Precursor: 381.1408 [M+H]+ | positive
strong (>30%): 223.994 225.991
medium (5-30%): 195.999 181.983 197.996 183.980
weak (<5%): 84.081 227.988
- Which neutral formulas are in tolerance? C14H28ClF2O5P (+1.1 ppm), C19H25ClN2O2S (+2.6 ppm), C14H25ClF4N2OS (+6.0 ppm); 127 CHNOPSFCl formulas within 10 ppm
- State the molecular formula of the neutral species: C19H25ClN2O2S
- Precursor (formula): C19H26ClN2O2S+
- Which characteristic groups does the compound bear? amide, benzene ring, piperidine, thiazole, aryl chloride
- Write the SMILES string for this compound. C(OC1CCN(C(=O)CCc2nc3cc(Cl)ccc3s2)CC1)C(C)C
- Which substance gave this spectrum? 3-(5-chloro-1,3-benzothiazol-2-yl)-1-[4-(2-methylpropoxy)piperidin-1-yl]propan-1-one
- Instrument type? Bruker timsTOF Pro 2
- Collision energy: 40 eV
- CCS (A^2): 198.8
